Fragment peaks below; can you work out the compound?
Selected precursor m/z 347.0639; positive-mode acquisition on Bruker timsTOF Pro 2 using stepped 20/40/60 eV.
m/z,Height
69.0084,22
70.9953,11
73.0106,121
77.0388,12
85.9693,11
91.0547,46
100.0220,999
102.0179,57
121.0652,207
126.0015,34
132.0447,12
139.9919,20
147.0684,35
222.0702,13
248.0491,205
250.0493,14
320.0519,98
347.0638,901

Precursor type [M+H]+; M(neutral) = 347.0639 - 1.0073 = 346.0566 Da.
Mass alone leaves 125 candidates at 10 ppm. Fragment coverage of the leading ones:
C12H15FN4O3S2 -1.0 ppm, 100%
C10H9F3N8OS -1.7 ppm, 100%
C15H14N4O2S2 +2.3 ppm, 100%
Result: C15H14N4O2S2 (+2.3 ppm, RDBE 11). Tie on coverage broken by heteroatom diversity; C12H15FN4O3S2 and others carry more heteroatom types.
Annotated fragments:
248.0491 C11H10N3O2S+, loss of C4H5NS
126.0015 C5H4NOS+, loss of C10H11N3OS
121.0652 C8H9O+, loss of C7H6N4OS2
100.0220 C4H6NS+, loss of C11H9N3O2S
91.0547 C7H7+, loss of C8H8N4O2S2; benzyl/tropylium
This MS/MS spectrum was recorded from COc1cccc(Cc2nnc(NC(=O)c3scnc3C)s2)c1, which has the formula C15H14N4O2S2.
